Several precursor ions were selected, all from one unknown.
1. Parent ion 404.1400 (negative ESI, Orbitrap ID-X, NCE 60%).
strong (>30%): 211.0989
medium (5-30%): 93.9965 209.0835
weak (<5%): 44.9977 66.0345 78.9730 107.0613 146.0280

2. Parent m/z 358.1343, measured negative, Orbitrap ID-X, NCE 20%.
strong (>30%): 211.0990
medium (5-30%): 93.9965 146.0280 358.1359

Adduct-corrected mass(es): 359.1418 from 404.1400 as [M+HCOO]-, 359.1416 from 358.1343 as [M-H]-.
FORMULA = C17H21N5O2S
FRAGMENTS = from the [M+HCOO]- precursor, 211.0989 C12H11N4-; 209.0835 C12H9N4-; 93.9965 CH4NO2S-
SMILES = CS(=O)(=O)NC1CC(Nc2nc(-c3cccnc3)nc3c2CCC3)C1
